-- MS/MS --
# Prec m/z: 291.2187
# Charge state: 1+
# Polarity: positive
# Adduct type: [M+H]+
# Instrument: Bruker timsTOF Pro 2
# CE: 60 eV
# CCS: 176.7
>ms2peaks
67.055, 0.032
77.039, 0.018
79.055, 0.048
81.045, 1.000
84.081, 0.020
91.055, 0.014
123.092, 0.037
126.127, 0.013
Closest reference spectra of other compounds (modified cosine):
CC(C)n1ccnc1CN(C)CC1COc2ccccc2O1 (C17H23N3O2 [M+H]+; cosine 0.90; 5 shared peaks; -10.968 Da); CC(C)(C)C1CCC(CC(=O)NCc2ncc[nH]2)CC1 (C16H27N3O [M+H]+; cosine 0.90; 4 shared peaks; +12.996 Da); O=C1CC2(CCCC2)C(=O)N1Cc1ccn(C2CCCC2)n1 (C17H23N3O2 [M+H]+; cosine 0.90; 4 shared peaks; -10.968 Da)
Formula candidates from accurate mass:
C13H27FN4O2 (-1.3 ppm), C16H26N4O (+2.6 ppm), C13H30N4OS (-9.0 ppm); 8 CHNOPSFCl formulas within 10 ppm
Formula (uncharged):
C16H26N4O
Elucidated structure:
CC(C)n1ccc(CNC(=O)N2CCC(CC3CC3)C2)n1
